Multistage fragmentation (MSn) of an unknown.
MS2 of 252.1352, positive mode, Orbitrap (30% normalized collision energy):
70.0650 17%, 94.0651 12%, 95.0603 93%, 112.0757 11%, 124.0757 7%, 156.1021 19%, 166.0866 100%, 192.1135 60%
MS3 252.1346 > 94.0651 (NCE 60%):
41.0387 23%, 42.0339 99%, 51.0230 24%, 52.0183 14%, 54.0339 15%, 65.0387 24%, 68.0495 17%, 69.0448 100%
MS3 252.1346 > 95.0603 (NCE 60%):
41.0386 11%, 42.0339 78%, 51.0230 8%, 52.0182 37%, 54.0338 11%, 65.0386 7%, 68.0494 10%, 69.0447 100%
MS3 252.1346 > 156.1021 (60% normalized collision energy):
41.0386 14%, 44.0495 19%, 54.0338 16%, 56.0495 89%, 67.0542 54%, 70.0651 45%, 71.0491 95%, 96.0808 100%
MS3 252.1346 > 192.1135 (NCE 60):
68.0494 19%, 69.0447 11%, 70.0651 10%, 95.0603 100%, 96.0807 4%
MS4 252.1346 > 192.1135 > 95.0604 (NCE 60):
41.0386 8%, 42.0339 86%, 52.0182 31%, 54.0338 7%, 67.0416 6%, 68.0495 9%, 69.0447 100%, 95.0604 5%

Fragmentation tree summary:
C12H18N3O3+ -(C6H10N2O3)-> C6H8N+
C12H18N3O3+ -(C7H11NO3)-> C5H7N2+
C12H18N3O3+ -(C4H4N2O)-> C8H14NO2+
C12H18N3O3+ -(C2H4O2)-> C10H14N3O+ -(C5H7NO)-> C5H7N2+
{"adduct": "[M+H]+", "formula": "C12H17N3O3", "smiles": "CC(C(=O)N1CCCC1CC(=O)O)n1cccn1"}
